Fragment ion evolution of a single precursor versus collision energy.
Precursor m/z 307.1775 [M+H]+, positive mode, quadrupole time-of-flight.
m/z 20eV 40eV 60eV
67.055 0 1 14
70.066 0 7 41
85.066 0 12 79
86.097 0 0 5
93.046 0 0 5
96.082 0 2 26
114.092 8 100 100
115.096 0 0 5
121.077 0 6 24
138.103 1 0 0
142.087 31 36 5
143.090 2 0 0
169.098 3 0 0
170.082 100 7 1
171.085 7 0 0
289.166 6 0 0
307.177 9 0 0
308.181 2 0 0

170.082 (C8H12NO3+) is most intense at low collision energy but is overtaken by 114.092 (C6H12NO+) at high collision energy.
Question: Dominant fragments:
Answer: 170.082 C8H12NO3+; 142.087 C7H12NO2+; 121.077 C7H9N2+; 114.092 C6H12NO+; 96.082 C6H10N+; 85.066 C5H9O+; 70.066 C4H8N+; 67.055 C5H7+
Question: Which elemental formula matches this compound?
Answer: C15H22N4O3
Question: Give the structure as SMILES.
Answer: Cc1nccnc1CCNC(=O)CN1CCCCC(O)C1=O
